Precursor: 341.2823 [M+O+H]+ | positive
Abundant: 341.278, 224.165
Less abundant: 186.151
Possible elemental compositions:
C14H34F2N6 (-3.7 ppm), C24H36 (-4.9 ppm), C19H36N2O2 (+7.5 ppm), C21H37FO (-8.4 ppm)
What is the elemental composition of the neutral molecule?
C19H36N2O2
Fragmentation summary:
224.165 C13H22NO2+
What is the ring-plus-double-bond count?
3
Chemical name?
4-(dipropylamino)-1-{3-oxa-9-azaspiro[5.5]undecan-9-yl}butan-1-one
Structure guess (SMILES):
CCCN(CCC)CCCC(=O)N1CCC2(CCOCC2)CC1
MS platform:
Bruker timsTOF Pro 2
Energy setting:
20 eV
Collision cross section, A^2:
192.5
